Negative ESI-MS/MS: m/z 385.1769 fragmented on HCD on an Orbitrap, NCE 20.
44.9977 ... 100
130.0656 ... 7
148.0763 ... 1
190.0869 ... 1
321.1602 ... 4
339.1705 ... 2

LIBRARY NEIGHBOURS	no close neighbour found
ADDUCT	[M+HCOO]-
NEUTRAL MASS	340.1787
CANDIDATE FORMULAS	C20H24N2O3 (0.0 ppm), C12H26ClFN6O2 (-0.8 ppm), C12H28N4O5S (+1.9 ppm), C14H30Cl2N4O (-2.9 ppm); 20 CHNOPSFCl formulas within 5 ppm
FORMULA	C20H24N2O3
FRAGMENTS	321.1602 C20H21N2O2-; 130.0656 C9H8N-
RDBE	10
SMILES	CC(C)Oc1ccccc1CNC(=O)NC1c2ccccc2CC1O
